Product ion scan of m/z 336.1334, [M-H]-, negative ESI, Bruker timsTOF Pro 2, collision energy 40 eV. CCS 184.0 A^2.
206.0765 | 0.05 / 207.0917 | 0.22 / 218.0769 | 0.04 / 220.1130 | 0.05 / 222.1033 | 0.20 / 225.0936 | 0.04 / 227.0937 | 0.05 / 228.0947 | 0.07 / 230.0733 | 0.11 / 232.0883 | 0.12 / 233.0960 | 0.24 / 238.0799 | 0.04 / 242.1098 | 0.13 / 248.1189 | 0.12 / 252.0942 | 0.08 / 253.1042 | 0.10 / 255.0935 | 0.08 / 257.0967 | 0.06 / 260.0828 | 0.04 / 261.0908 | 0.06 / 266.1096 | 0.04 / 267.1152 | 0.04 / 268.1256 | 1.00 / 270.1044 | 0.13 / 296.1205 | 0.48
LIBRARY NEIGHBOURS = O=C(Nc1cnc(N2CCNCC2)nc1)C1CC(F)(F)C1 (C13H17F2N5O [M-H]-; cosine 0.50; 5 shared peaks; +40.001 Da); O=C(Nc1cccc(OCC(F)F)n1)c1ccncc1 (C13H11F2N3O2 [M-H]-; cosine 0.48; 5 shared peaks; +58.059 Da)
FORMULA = C17H18F3N3O
FRAGMENTS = 296.1205 C17H15FN3O-; 270.1044 C15H13FN3O-; 268.1256 C16H15FN3-; 255.0935 C15H12FN2O-; 248.1189 C16H14N3-; 242.1098 C14H13FN3-; 230.0733 C12H9FN3O-; 222.1033 C14H12N3-
SMILES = Cc1cc(C)n(-c2ccc(NC(=O)C3(C)CC(F)(F)C3)cc2F)n1
